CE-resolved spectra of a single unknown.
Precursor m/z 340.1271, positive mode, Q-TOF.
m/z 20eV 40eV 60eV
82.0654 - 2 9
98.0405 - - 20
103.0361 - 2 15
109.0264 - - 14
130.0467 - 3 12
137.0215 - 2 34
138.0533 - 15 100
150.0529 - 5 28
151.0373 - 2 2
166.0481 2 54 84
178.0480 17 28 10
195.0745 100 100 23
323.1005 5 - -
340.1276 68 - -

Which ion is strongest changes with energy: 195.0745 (C7H10F3N2O+) at the low end, 138.0533 (C5H7F3N+) at the high end.
adduct: [M+H]+
fragments: 195.0745 C7H10F3N2O+, 178.0480 C7H7F3NO+, 166.0481 C6H7F3NO+, 150.0529 C6H7F3N+, 138.0533 C5H7F3N+, 137.0215 C5H4F3O+, 130.0467 C6H6F2N+, 109.0264 C4H4F3+
formula: C16H16F3N3O2
smiles: NC(=O)C1CN(Cc2cc(-c3ccccc3)on2)CC1C(F)(F)F
name: (3S,4S)-1-[(5-phenyl-1,2-oxazol-3-yl)methyl]-4-(trifluoromethyl)pyrrolidine-3-carboxamide
